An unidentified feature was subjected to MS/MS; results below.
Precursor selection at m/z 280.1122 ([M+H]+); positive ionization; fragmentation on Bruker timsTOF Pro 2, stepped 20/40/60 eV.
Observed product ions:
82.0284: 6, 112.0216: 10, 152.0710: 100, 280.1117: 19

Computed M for [M+H]+: 280.1122 - 1.0073 = 279.1049
24 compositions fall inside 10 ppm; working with C13H17N3O2S (+2.8 ppm; RDBE 7).
My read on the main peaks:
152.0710 C8H10NO2+, loss of C5H8N2S
112.0216 C5H6NS+, loss of C8H12N2O2
82.0284 C4H4NO+, loss of C9H14N2OS
Bond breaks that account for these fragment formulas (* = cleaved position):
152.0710 *C(=O)c1c(C)noc1C(C)C
112.0216 *Cc1nc(C)cs1
82.0284 *c1onc(C)c1*
Taken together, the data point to Cc1csc(CNC(=O)c2c(C)noc2C(C)C)n1 (C13H17N3O2S).
